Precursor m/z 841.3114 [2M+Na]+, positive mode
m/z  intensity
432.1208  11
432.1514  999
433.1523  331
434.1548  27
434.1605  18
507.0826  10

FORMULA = C23H21F2N3O2
RDBE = 14
INSTRUMENT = Bruker timsTOF Pro 2
COLLISION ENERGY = 40 eV
CCS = 269.2
